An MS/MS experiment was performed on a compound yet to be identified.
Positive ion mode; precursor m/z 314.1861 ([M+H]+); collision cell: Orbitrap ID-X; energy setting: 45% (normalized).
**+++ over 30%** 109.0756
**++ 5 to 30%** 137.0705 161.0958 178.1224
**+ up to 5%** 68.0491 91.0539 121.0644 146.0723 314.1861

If [M+H]+ is correct, the neutral compound is 314.1861 - 1.0073 = 313.1788 Da.
Considering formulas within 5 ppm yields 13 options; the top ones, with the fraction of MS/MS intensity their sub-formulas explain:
C18H23N3O2 -0.6 ppm, 100%
C13H24ClN7 +2.1 ppm, 100%
C11H20FN9O +4.3 ppm, 100%
On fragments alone C18H23N3O2 and C13H24ClN7 are a draw. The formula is C18H23N3O2 (-0.6 ppm, RDBE 9).
So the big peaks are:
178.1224 C11H16NO+, loss of C7H8N2O
161.0958 C11H13O+, loss of C7H11N3O
137.0705 C7H9N2O+, loss of C11H15NO
109.0756 C6H9N2+, loss of C12H15NO2
Hence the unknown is C1CC(c2ccc(OC)cc2)CN1C(=O)Cc1c(C)n[nH]c1C, corresponding to C18H23N3O2.
